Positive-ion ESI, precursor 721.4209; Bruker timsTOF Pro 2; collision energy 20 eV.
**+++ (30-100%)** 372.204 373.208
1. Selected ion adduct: [2M+Na]+
2. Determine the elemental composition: C22H27N3O
